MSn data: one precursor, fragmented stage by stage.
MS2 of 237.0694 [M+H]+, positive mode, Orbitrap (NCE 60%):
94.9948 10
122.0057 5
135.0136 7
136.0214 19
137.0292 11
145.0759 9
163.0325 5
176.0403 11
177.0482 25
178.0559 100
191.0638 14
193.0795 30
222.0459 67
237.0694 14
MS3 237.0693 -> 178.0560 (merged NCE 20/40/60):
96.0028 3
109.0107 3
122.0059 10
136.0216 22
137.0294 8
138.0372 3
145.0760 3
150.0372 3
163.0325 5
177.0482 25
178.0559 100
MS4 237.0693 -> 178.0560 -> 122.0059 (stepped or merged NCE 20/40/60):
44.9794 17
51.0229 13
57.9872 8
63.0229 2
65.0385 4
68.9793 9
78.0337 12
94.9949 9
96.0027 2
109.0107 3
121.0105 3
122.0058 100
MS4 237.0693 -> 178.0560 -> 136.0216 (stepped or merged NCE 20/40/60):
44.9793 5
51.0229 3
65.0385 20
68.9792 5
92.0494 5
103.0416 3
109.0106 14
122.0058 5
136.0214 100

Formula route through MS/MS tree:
C11H13N2O2S+ -(C2H3O2)-> C9H10N2S+ -(C2H4N)-> C7H6NS+
formula	C11H12N2O2S
name	2-ethyl-4,5-dimethylthieno[2,3-d]pyrimidine-6-carboxylic acid
smiles	CCc1nc(C)c2c(C)c(C(=O)O)sc2n1
